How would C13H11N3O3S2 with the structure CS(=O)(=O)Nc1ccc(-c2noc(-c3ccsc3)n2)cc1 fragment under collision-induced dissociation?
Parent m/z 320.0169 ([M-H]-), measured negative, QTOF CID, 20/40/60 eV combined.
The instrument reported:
{"mz": [78.9867, 130.0409, 131.0483, 158.0360, 209.0266, 241.0316, 242.0395, 320.0170], "intensity": [7, 30, 17, 4, 96, 3, 5, 100], "assignment": ["CH3O2S-", "C7H4N3-", "", "C8H4N3O-", "", "C12H7N3OS-", "C12H8N3OS-", "C13H10N3O3S2-"]}
